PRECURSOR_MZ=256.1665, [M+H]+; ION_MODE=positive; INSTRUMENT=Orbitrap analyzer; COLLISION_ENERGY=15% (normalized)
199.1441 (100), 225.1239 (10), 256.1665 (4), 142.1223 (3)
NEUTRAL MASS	255.1583
CANDIDATE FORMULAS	C9H22FN3O4 (-0.8 ppm), C12H21N3O3 (+3.7 ppm), C10H23F2N3S (+4.5 ppm)
FORMULA	C12H21N3O3
FRAGMENTS	225.1239 C11H17N2O3+; 199.1441 C10H19N2O2+; 142.1223 C8H16NO+
NEUTRAL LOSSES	CH5N (methylamine) to 225.1239
SMILES	N(CC(=O)N1CCC2(CCOCC2)C1)C(=O)NC
